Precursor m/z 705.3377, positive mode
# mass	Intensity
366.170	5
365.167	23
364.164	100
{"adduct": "[2M+Na]+", "neutral_mass": "341.1739", "formula": "C19H23N3O3", "fragments": "364.164 C19H23N3NaO3+", "instrument": "Bruker timsTOF Pro 2", "collision_energy": "20 eV", "ccs": "256.8"}
